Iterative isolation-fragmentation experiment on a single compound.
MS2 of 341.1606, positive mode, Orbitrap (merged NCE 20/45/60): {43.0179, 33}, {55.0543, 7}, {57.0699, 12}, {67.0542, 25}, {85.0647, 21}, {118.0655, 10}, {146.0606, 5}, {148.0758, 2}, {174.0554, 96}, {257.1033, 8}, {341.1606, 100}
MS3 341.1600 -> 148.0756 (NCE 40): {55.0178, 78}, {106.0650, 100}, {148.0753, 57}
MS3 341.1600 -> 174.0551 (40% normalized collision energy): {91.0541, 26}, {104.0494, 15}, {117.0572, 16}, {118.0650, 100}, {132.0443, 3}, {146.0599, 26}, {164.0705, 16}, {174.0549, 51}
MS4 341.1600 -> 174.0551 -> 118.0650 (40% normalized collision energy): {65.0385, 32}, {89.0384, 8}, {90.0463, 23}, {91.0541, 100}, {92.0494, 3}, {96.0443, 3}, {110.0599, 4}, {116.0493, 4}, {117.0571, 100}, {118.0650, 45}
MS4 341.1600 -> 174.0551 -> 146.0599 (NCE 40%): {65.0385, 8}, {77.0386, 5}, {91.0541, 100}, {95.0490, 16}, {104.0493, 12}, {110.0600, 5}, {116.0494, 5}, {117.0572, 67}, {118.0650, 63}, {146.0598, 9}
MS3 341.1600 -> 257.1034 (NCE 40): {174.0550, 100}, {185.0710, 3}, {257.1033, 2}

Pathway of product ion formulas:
C18H21N4O3+ -(C9H11N3O2)-> C9H10NO+
C18H21N4O3+ -(C8H13N3O)-> C10H8NO2+ -(C2O2)-> C8H8N+
C18H21N4O3+ -(C8H13N3O)-> C10H8NO2+ -(CO)-> C9H8NO+
C18H21N4O3+ -(C5H8O)-> C13H13N4O2+
Adduct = [M+H]+
Formula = C18H20N4O3
Smiles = O=C1CCc2cc(C(=O)Nc3cnn(CC4CCCO4)c3)ccc2N1
